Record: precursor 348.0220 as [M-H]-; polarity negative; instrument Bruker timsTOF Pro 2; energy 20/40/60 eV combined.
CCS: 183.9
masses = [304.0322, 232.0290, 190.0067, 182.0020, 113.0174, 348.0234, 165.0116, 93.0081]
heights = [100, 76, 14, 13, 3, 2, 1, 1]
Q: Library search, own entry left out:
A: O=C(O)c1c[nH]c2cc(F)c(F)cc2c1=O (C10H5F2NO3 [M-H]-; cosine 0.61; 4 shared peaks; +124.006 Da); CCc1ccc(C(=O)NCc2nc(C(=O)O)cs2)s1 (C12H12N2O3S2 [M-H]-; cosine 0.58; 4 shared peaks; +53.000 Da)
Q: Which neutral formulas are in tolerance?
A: C15H12ClN3O3S (+1.4 ppm), C10H12FN5O4S2 (-6.3 ppm), C16H13ClNO4P (+6.3 ppm), C12H13Cl2F4NO2 (+9.5 ppm); 119 CHNOPSFCl formulas within 10 ppm
Q: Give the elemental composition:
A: C15H12ClN3O3S
Q: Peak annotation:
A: 304.0322 C14H11ClN3OS-, 182.0020 C8H5ClNO2-
Q: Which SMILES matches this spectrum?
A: N(C(=O)c1cnc2sc(C)cn2c1=O)c1cc(Cl)cc(C)c1O
